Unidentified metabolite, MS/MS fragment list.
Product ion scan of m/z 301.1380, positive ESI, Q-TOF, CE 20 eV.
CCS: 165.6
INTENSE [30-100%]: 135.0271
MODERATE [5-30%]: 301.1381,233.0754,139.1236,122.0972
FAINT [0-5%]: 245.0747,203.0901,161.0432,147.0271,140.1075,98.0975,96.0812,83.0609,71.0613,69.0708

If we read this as [M+H]+, the neutral should be 301.1380 - 1.0073 = 300.1307 Da.
36 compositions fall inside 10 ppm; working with C17H20N2OS (+3.6 ppm; RDBE 9).
Formulas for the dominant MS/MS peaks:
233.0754 C12H13N2OS+, loss of C5H8
139.1236 C8H15N2+, loss of C9H6OS
135.0271 C8H7S+, loss of C9H14N2O
122.0972 C8H12N+, loss of C9H9NOS
Substructures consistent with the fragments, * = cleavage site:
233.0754 *N(CCC#N)C(=O)C1CSc2ccccc21
139.1236 *N(CCC#N)C(C)C1CC1
135.0271 *C1CSc2ccccc21
Answer: C17H20N2OS, CC(C1CC1)N(CCC#N)C(=O)C1CSc2ccccc21
